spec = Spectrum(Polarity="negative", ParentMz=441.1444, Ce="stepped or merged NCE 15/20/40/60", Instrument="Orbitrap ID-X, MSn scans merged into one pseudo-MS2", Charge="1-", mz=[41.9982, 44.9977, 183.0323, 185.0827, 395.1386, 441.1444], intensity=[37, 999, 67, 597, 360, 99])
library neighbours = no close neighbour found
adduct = [M+HCOO]-
formula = C20H21ClN6O
fragments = 395.1386 C20H20ClN6O-; 185.0827 C10H9N4-; 183.0323 C8H8ClN2O-; 41.9982 CNO-
neutral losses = CH2O2 (formic acid from the adduct) to 395.1386
diagnostic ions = 41.9982 = cyanate
groups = urea; benzene ring; pyrazole; aryl chloride
smiles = O=C(NCCn1nc(-c2cnccn2)cc1C1CC1)NCc1ccc(Cl)cc1
